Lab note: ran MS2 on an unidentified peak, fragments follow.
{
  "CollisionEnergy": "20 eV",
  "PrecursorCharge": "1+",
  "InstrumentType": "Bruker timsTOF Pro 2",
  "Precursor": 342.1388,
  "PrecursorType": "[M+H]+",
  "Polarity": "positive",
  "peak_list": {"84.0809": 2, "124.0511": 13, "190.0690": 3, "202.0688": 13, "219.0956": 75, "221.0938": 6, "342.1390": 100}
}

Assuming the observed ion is [M+H]+, M is 342.1388 - 1.0073 = 341.1315 Da.
Within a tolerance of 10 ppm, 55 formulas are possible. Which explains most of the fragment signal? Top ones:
C11H18F3N5O4 +1.3 ppm, 100%
C17H19N5OS +1.4 ppm, 100%
C12H14F3N9 -2.6 ppm, 100%
C14H17F2N5O3 +4.6 ppm, 100%
C13H19N5O6 -5.9 ppm, 100%
Coverage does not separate C17H19N5OS from C12H14F3N9; the formula is C17H19N5OS (+1.4 ppm, RDBE 11).
Top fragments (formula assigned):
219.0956 C12H15N2S+, loss of C5H5N3O
202.0688 C12H12NS+, loss of C5H8N4O
124.0511 C5H6N3O+, loss of C12H14N2S
Fragment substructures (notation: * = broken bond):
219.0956 *N1CCCC(c2nc3ccccc3s2)C1
202.0688 *CCCC(C*)c1nc2ccccc2s1
124.0511 *C(=O)CCc1nnc[nH]1
It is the C17H19N5OS compound drawn as O=C(CCc1nnc[nH]1)N1CCCC(c2nc3ccccc3s2)C1.
